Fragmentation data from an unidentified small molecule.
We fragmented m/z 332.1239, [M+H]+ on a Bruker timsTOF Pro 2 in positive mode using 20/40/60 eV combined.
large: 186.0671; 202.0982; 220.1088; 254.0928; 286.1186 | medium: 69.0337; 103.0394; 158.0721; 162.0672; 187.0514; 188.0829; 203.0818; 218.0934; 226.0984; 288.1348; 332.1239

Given [M+H]+, one obtains M = 332.1239 - 1.0073 = 331.1166 Da.
Entry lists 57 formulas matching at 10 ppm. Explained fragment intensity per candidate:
C16H17N3O5 -0.6 ppm, 100%
C12H21F3NO4P +1.8 ppm, 100%
C15H20F2NO3P +5.2 ppm, 100%
C14H22NO6P -5.6 ppm, 100%
C15H22ClNO5 -6.1 ppm, 100%
Fragment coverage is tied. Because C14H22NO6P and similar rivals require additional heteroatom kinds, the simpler C16H17N3O5 is chosen (-0.6 ppm; RDBE 10).
Here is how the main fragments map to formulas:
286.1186 C15H16N3O3+, loss of formic acid (or H2O + CO) (CH2O2)
254.0928 C14H12N3O2+, loss of C2H6O3
220.1088 C11H14N3O2+, loss of C5H4O3
218.0934 C11H12N3O2+, loss of C5H6O3
202.0982 C11H12N3O+, loss of C5H6O4
186.0671 C10H8N3O+, loss of C6H10O4
103.0394 C4H7O3+, loss of C12H11N3O2
Cleavage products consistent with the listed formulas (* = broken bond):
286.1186 *C(C)(OC)C(=O)Nc1cccc(-c2noc(C3CC3)n2)c1
254.0928 *C(*)(C)C(=O)Nc1cccc(-c2noc(C3CC3)n2)c1
202.0982 *Nc1cccc(-c2noc(C3CC3)n2)c1
103.0394 *C(C)(OC)C(=O)O
Confirmed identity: 2-{[3-(5-cyclopropyl-1,2,4-oxadiazol-3-yl)phenyl]carbamoyl}-2-methoxy-2-methylacetic acid, C16H17N3O5, COC(C)(C(=O)O)C(=O)Nc1cccc(-c2noc(C3CC3)n2)c1
